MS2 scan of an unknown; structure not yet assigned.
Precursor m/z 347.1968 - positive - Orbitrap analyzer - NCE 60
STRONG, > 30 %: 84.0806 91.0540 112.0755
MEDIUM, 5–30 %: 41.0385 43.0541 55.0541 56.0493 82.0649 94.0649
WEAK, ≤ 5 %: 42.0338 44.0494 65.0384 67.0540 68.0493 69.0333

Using [M+H]+, the arithmetic 347.1968 - 1.0073 gives 346.1895 Da for M.
Mass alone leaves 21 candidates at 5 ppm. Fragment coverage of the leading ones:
C19H26N2O4 +0.8 ppm, 100%
C12H26N8O2S -1.2 ppm, 100%
C16H27FN2O5 -2.5 ppm, 100%
Result: C19H26N2O4 (+0.8 ppm, RDBE 8). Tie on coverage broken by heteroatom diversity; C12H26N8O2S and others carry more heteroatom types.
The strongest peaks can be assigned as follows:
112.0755 C6H10NO+, loss of C13H17NO3
94.0649 C6H8N+, loss of C13H19NO4
91.0540 C7H7+, loss of C12H20N2O4; benzyl/tropylium
84.0806 C5H10N+, loss of C14H17NO4; tetrahydropyridinium (piperidine type)
56.0493 C3H6N+, loss of C16H21NO4
43.0541 C3H7+, loss of C16H20N2O4
41.0385 C3H5+, loss of C16H22N2O4
Cleaved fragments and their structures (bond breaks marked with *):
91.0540 *Cc1ccccc1
84.0806 *C1CCN(*)CC1
What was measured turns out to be CC(C)C(=O)N1CCC(C(=O)N(CC(=O)O)Cc2ccccc2)CC1, i.e. C19H26N2O4.
